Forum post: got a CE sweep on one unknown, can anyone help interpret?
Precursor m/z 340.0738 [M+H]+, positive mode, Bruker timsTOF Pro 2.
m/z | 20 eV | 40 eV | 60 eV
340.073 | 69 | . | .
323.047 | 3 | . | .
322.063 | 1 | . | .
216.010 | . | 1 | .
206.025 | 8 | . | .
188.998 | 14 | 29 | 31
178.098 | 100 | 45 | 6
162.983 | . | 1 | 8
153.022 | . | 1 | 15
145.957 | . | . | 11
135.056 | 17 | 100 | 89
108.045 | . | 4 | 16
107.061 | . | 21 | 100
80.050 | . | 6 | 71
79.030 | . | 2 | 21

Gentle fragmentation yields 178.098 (C9H12N3O+) as the main ion, while stronger fragmentation makes 107.061 (C6H7N2+) the main ion.
Formula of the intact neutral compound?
C14H15Cl2N5O
Top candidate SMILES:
CCc1ncncc1C(=O)NCCNc1ncc(Cl)cc1Cl
Which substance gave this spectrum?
N-{2-[(3,5-dichloropyridin-2-yl)amino]ethyl}-4-ethylpyrimidine-5-carboxamide
